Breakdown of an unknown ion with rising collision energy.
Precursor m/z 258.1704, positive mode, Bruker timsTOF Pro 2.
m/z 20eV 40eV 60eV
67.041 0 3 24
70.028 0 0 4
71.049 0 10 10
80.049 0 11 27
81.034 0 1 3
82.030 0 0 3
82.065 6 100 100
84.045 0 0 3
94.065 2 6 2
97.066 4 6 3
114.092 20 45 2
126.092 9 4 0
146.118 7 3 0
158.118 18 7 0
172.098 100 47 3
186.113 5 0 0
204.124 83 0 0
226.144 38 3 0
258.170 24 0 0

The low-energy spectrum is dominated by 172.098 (C8H14NO3+), the high-energy spectrum by 82.065 (C5H8N+).
Precursor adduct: [M+H]+. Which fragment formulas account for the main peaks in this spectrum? 226.144 C12H20NO3+, 204.124 C9H18NO4+, 172.098 C8H14NO3+, 158.118 C8H16NO2+, 114.092 C6H12NO+, 82.065 C5H8N+, 80.049 C5H6N+, 71.049 C4H7O+. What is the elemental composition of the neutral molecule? C13H23NO4. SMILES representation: COCC1CC(OC)CN1C(=O)COCC1CC1.
